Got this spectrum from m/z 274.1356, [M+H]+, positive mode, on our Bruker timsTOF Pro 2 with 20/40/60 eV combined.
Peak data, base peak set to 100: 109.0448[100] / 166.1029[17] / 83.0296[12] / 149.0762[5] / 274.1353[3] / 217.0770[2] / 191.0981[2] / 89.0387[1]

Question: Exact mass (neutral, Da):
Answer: 273.1277
Question: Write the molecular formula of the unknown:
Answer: C15H16FN3O
Question: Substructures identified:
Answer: amide, benzene ring, pyrazole, aryl fluoride
Question: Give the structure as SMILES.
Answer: Cc1c[nH]nc1C(=O)N(Cc1ccccc1F)C1CC1
Question: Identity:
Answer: N-cyclopropyl-N-[(2-fluorophenyl)methyl]-4-methyl-1H-pyrazole-3-carboxamide
